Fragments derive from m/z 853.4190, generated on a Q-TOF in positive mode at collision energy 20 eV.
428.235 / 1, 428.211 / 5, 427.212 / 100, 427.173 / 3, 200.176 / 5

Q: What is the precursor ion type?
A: [2M+H]+
Q: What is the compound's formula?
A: C18H30N6O4S
Q: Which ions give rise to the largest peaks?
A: 200.176 C10H22N3O+
Q: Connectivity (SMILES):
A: C1C(n2nccc2NC(=O)N2CCN(CC(=O)N(CC)CC)CC2)CCS1(=O)=O
